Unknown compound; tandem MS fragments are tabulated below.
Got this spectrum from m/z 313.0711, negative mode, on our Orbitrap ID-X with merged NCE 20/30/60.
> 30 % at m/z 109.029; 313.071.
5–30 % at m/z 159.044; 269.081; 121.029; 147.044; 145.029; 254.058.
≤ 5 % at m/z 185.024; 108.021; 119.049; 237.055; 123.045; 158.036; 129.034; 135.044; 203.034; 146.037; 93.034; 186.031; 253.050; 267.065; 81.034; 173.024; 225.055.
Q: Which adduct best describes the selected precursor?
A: [M-H]-
Q: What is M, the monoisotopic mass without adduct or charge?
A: 314.0790
Q: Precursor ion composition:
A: C17H13O6-
Q: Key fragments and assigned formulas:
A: 269.081 C16H13O4-; 159.044 C10H7O2-; 147.044 C9H7O2-; 145.029 C9H5O2-; 109.029 C6H5O2-
Q: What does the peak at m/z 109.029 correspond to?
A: C6H5O2-
Q: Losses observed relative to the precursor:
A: CO2 (carbon dioxide) to 269.081
Q: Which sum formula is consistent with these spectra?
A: C17H14O6
Q: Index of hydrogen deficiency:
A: 11
Q: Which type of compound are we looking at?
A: Phenylpropanoids and polyketides > Stilbenes
Q: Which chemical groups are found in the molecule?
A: carboxylic acid, phenol, benzene ring
Q: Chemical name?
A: salvianolic acid F
Q: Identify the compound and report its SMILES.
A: O=C(O)C=Cc1ccc(O)c(O)c1C=Cc1ccc(O)c(O)c1
Q: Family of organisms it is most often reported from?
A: Lamiaceae
